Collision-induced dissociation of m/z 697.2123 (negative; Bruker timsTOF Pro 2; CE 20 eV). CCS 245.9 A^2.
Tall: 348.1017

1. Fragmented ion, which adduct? [2M-H]-
2. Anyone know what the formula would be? C16H19N3O4S
